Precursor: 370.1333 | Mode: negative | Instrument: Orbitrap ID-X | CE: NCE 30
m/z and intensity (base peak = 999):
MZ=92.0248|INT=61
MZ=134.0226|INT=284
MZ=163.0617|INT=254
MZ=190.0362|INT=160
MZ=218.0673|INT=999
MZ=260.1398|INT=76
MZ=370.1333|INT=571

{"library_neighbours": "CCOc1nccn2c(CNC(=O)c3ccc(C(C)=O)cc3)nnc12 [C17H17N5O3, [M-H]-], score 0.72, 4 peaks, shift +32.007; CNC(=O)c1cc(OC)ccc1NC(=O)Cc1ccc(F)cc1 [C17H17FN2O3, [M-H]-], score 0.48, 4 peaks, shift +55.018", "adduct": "[M-H]-", "formula": "C18H21N5O2S", "precursor_ion": "C18H20N5O2S-", "fragments": "218.0673 C9H8N5O2-, 163.0617 C7H7N4O-, 134.0226 C5H2N4O-", "smiles": "CCOc1nccn2c(CNC(=O)C3(c4cccs4)CCCC3)nnc12"}
